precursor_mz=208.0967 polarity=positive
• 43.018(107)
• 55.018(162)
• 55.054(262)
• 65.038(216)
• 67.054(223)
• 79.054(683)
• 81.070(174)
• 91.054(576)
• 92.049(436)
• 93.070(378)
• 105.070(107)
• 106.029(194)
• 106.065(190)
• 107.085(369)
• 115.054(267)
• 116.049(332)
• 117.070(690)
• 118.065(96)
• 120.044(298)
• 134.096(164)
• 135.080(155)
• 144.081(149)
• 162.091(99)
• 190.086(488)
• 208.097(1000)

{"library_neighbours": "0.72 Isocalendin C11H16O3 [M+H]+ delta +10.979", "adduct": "[M+H]+", "candidate_formulas": "C9H15F2NS (+0.5 ppm), C11H13NO3 (-0.6 ppm), C6H14ClN5O (+3.6 ppm), C5H14N5O2P (+4.4 ppm)", "formula": "C11H13NO3", "groups": "carboxylic acid; pyridine", "smiles": "O=C(O)c1cc2c([nH]c1=O)CCCCC2", "instrument": "Orbitrap ID-X", "collision_energy": "NCE 60"}
